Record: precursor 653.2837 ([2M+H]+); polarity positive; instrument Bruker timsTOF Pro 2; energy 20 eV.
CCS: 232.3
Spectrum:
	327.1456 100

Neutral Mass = 326.1379
Formula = C17H18N4O3
